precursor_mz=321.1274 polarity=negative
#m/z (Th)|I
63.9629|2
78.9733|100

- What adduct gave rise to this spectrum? [M-H]-
- Neutral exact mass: 322.1351
- Deduce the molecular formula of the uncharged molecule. C16H22N2O3S
- For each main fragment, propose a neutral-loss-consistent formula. 78.9733 HNO2S-
- Total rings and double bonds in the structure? 7
- SMILES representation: NS(=O)(=O)Cc1cccc(C(=O)N2CCCC2C2CCC2)c1
- Any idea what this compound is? [3-(2-cyclobutylpyrrolidine-1-carbonyl)phenyl]methanesulfonamide
- MS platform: Bruker timsTOF Pro 2
- CE: 60 eV
- Collision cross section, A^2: 184.6
